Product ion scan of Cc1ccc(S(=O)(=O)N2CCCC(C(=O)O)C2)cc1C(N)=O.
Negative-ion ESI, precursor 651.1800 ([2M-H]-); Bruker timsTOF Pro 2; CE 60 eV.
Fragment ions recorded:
281.0965 100
238.0902 14
213.0339 7
Collision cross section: 232.7
